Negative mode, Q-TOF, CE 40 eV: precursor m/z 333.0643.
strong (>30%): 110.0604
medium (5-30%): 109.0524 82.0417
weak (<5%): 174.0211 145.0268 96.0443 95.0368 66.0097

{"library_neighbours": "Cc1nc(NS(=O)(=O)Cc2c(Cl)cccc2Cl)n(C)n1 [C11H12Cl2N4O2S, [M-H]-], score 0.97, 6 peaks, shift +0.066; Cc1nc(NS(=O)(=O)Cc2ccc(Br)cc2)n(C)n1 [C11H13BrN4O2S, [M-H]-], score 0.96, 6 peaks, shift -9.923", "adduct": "[M-H]-", "formula": "C12H13F3N4O2S", "precursor_ion": "C12H12F3N4O2S-", "smiles": "Cc1nc(NS(=O)(=O)Cc2ccccc2C(F)(F)F)n(C)n1", "name": "N-(1,3-dimethyl-1H-1,2,4-triazol-5-yl)-1-[2-(trifluoromethyl)phenyl]methanesulfonamide"}
